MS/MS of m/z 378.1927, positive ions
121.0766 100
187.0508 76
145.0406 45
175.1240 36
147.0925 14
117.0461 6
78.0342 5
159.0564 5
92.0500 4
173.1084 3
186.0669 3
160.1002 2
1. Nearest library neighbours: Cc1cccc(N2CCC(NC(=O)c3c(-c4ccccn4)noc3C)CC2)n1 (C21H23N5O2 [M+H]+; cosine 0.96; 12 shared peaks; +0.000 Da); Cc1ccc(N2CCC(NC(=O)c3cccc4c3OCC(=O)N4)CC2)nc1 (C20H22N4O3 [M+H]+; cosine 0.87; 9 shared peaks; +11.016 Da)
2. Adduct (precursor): [M+H]+
3. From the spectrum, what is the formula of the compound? C21H23N5O2
4. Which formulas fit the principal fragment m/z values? 187.0508 C10H7N2O2+, 175.1240 C11H15N2+, 147.0925 C9H11N2+, 145.0406 C8H5N2O+, 121.0766 C7H9N2+
5. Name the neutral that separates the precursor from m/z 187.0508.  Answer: C11H17N3
6. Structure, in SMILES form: Cc1ccc(N2CCC(NC(=O)c3c(-c4ccccn4)noc3C)CC2)nc1
7. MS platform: Bruker timsTOF Pro 2
8. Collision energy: 40 eV
9. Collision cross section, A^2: 191.7
